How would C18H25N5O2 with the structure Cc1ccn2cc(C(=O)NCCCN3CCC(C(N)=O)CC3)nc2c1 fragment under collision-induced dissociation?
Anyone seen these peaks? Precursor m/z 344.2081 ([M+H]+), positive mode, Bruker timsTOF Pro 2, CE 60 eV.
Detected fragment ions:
77.039/3 C6H5+ | 104.050/5 C7H6N+ | 131.061/19 C8H7N2+ | 158.072/15 C9H8N3+ | 159.056/100 C9H7N2O+ | 188.082/2 C10H10N3O+
CCS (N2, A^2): 187.8
